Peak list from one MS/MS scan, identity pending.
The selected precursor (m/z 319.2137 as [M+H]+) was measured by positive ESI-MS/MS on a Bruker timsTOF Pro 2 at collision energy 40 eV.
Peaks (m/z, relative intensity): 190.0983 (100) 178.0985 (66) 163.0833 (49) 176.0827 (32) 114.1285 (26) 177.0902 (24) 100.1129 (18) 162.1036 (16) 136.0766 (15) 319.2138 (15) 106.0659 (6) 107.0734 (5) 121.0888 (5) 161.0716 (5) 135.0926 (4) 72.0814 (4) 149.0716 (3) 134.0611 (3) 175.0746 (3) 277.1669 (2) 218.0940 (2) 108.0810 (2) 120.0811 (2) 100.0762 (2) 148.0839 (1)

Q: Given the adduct [M+H]+, what is the neutral mass? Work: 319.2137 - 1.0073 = 318.2064 Da.
The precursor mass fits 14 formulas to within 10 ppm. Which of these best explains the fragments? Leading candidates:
C15H31N2O3P -2.5 ppm, 71%
C17H26N4O2 +2.7 ppm, 87%
C16H31ClN2O2 -3.1 ppm, 34%
C12H27ClN8 +5.4 ppm, 80%
C10H23FN10O +7.5 ppm, 30%
Taking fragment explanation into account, C17H26N4O2 ranks highest (+2.7 ppm; RDBE 7).
Diagnostic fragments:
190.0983 C10H12N3O+, loss of C7H15NO
178.0985 C9H12N3O+, loss of C8H15NO
176.0827 C9H10N3O+, loss of C8H17NO
162.1036 C9H12N3+, loss of C8H15NO2
114.1285 C7H16N+, loss of C10H11N3O2
106.0659 C7H8N+, loss of C10H19N3O2
100.1129 C6H14N+, loss of C11H13N3O2
Each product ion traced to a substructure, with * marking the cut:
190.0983 *COc1nn(C)c2nc(C)cc(C)c12
178.0985 *Oc1nn(C)c2nc(C)cc(C)c12
176.0827 *Oc1nn(C)c2nc(C)cc(C)c12
162.1036 *c1nn(C)c2nc(C)cc(C)c12
Compound: Cc1cc(C)c2c(OCC(=O)N(C(C)C)C(C)C)nn(C)c2n1; Formula: C17H26N4O2
